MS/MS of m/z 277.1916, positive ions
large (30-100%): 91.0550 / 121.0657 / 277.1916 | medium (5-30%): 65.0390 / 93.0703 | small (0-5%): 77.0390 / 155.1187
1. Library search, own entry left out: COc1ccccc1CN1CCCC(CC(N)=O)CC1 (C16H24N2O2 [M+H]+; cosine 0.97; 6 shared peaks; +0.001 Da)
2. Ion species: [M+H]+
3. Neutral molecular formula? C16H24N2O2
4. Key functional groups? amide, methoxy, tertiary amine, benzene ring, piperidine
5. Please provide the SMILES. COc1ccccc1CN1CCCC(CCC(N)=O)C1
6. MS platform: Bruker timsTOF Pro 2
7. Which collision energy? 20/40/60 eV combined
8. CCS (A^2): 162.3
